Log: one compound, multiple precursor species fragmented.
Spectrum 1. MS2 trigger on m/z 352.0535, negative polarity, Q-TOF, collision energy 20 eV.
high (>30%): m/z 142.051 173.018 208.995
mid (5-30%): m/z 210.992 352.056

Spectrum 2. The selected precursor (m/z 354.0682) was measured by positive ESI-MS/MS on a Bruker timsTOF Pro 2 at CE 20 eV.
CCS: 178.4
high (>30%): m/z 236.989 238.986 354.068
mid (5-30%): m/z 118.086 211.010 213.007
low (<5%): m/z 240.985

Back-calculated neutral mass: 353.0608 from 352.0535 as [M-H]-; 353.0609 from 354.0682 as [M+H]+.
FORMULA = C15H16ClN3O3S
FRAGMENTS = from the [M+H]+ precursor, 236.989 C10H6ClN2OS+; 211.010 C9H8ClN2S+; 118.086 C5H12NO2+
SMILES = O=C(Nc1cccnc1-c1ccc(Cl)s1)NC1(CO)CCOC1
